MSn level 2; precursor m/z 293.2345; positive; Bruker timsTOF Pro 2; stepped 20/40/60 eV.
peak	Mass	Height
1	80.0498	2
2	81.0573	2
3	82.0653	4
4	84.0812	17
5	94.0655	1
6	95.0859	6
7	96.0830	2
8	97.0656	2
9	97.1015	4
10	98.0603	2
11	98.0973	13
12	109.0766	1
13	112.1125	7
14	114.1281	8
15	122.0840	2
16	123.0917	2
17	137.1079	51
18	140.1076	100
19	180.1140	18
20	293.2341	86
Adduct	[M+H]+
Neutral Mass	292.2263
Formula	C16H28N4O
Groups	urea; pyrrolidine; pyrazole
Smiles	Cc1nn(C)c(C)c1CCNC(=O)N1CCCC1C(C)C
